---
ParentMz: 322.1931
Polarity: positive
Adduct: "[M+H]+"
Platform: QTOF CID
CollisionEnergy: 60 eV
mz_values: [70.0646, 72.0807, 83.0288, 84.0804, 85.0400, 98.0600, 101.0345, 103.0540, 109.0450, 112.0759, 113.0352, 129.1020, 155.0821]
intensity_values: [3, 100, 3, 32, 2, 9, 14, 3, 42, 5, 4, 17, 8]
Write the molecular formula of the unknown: C17H24FN3O2
Structural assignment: CC(C)(CNC(=O)NCC(=O)N1CCCC1)c1cccc(F)c1
Q: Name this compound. 1-[2-(3-fluorophenyl)-2-methylpropyl]-3-[2-oxo-2-(pyrrolidin-1-yl)ethyl]urea
